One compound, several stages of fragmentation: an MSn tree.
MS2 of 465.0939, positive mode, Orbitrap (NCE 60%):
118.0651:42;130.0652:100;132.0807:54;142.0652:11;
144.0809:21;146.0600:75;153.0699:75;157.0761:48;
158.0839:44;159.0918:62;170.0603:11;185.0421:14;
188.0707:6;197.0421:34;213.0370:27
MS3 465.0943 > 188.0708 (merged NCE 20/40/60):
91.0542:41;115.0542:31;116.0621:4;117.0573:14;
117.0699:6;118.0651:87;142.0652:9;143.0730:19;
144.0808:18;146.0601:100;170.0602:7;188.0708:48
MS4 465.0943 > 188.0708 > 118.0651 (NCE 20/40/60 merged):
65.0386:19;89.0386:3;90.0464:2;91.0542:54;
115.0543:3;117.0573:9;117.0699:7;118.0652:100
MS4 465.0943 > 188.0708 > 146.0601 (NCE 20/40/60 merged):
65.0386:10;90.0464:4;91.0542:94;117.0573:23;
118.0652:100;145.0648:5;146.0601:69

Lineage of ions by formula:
C24H21N2O4S2+ -(C13H11NO2S2)-> C11H10NO2+ -(C3H2O2)-> C8H8N+
C24H21N2O4S2+ -(C13H11NO2S2)-> C11H10NO2+ -(C2H2O)-> C9H8NO+
Question: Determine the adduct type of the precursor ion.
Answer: [M+H]+
Question: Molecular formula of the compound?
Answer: C24H20N2O4S2
Question: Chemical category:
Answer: Carboxylic acids and derivatives / Amino acids, peptides, and analogues
Question: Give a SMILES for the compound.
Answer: c1ccc2c(CC(NS(=O)(=O)c3ccc(C#Cc4ccc(C)cc4)s3)C(=O)O)c[nH]c2c1
